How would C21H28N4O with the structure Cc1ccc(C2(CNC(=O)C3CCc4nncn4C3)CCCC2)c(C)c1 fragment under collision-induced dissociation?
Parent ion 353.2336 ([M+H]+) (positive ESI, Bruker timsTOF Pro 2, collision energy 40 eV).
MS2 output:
s (30-100%): [119.086 [C9H11+],167.094 [C7H11N4O+],247.156 [C13H19N4O+],353.234 [C21H29N4O+]]
m (5-30%): [81.071 [C6H9+],98.097 [C6H12N+],122.072 [C6H8N3+],133.066 [C9H9O+],150.067 [C7H8N3O+]]
w (0-5%): [96.057 [C4H6N3+],124.088 [C6H10N3+],138.067 [C6H8N3O+]]
